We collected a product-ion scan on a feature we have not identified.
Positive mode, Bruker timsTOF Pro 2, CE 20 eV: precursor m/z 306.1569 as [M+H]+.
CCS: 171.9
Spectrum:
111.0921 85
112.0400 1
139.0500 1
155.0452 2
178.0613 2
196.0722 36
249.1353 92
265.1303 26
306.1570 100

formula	C14H19N5O3
smiles	Cc1nonc1C(=O)NC1CCOC1c1c(C)nn(C)c1C
